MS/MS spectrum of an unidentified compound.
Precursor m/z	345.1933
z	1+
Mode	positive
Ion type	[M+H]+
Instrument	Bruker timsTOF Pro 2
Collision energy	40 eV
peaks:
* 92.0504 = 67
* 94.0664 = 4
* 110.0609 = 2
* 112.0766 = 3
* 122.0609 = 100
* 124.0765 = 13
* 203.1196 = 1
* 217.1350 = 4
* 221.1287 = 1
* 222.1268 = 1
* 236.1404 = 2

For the [M+H]+ case the neutral comes to 345.1933 - 1.0073 = 344.1860 Da.
42 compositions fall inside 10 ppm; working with C18H24N4O3 (+3.4 ppm; RDBE 9).
How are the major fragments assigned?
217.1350 C13H17N2O+, loss of C5H8N2O2
124.0765 C7H10NO+, loss of C11H15N3O2
122.0609 C7H8NO+, loss of C11H17N3O2
112.0766 C6H10NO+, loss of C12H15N3O2
94.0664 C6H8N+, loss of C12H17N3O3
92.0504 C6H6N+, loss of C12H19N3O3
Output: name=3-[(3-cyclopropyl-1,2,4-oxadiazol-5-yl)methyl]-1-[(4-methoxypyridin-3-yl)methyl]piperidin-3-ol; formula=C18H24N4O3; smiles=C1N(Cc2cnccc2OC)CCCC1(O)Cc1nc(C2CC2)no1
